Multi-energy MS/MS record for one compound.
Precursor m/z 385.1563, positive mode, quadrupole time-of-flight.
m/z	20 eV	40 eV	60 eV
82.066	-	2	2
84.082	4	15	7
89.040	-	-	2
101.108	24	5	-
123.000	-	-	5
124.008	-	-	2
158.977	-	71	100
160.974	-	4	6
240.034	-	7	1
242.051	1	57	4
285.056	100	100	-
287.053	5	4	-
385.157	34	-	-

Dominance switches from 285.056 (C13H15Cl2N2O+) to 158.977 (C7H5Cl2+) across the collision energy range.
1. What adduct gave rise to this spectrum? [M+H]+
2. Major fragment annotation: 285.056 C13H15Cl2N2O+; 242.051 C12H14Cl2N+; 158.977 C7H5Cl2+; 101.108 C5H13N2+; 84.082 C5H10N+
3. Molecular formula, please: C18H26Cl2N4O
4. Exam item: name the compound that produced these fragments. (3R)-3-amino-N-{1-[(3,5-dichlorophenyl)methyl]piperidin-4-yl}piperidine-1-carboxamide
5. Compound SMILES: NC1CCCN(C(=O)NC2CCN(Cc3cc(Cl)cc(Cl)c3)CC2)C1
